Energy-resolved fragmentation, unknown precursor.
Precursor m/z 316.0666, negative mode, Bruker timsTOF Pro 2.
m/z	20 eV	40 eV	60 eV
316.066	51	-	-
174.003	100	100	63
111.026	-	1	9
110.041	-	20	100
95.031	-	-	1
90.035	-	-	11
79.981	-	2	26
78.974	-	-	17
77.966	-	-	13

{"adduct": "[M-H]-", "formula": "C13H16FNO5S", "smiles": "O=C(O)C1(CNS(=O)(=O)c2ccc(F)cc2)CCOCC1"}
